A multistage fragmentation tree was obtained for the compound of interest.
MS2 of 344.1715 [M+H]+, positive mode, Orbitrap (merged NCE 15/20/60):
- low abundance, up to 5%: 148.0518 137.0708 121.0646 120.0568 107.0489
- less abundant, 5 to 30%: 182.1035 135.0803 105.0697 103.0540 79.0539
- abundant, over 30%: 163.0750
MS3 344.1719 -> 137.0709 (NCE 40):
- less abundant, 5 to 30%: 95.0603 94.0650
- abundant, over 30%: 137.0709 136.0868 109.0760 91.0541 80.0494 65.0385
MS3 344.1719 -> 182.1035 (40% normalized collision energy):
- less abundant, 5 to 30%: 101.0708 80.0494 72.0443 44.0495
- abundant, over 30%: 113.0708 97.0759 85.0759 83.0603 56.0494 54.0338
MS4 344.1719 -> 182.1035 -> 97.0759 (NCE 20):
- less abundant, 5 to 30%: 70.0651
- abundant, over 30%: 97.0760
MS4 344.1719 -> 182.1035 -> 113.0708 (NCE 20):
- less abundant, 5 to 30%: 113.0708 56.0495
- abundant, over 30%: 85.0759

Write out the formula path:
C17H22N5O3+ -(C10H10O2)-> C7H12N5O+ -(C2H3N3O)-> C5H9N2+
C17H22N5O3+ -(C10H10O2)-> C7H12N5O+ -(C2H3N3)-> C5H9N2O+
1. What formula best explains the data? C17H21N5O3
2. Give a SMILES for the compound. COc1ccc2c(c1)C(n1cc(CN3CCNC(=O)C3)nn1)CCO2
